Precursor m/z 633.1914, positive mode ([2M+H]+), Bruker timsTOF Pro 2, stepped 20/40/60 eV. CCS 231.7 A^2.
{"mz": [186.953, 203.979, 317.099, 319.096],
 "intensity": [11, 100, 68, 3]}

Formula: C13H20N2O3S2
Fragments: 203.979 C6H6NO3S2+, 186.953 C6H3O3S2+
Groups: amide, sulfonamide, thiophene
Smiles: Cc1sc(C(=O)N(CC(C)C)C2CC2)cc1S(N)(=O)=O
